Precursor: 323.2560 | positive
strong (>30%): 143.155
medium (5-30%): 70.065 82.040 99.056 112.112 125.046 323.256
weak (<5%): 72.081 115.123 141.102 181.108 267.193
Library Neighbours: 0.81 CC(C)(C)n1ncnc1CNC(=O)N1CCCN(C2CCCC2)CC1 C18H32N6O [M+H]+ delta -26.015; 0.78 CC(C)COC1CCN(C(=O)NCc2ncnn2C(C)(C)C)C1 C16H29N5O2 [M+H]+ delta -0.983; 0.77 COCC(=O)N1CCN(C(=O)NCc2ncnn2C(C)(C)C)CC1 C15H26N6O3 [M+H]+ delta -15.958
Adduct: [M+H]+
Formula: C16H30N6O
Fragments: 143.155 C8H19N2+, 125.046 C4H5N4O+, 112.112 C7H14N+
Rdbe: 5
Smiles: CC(C)N1CCC(N(C)C(=O)NCc2ncnn2C(C)(C)C)C1
Instrument: Bruker timsTOF Pro 2
Collision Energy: 20/40/60 eV combined
Ccs: 182.4
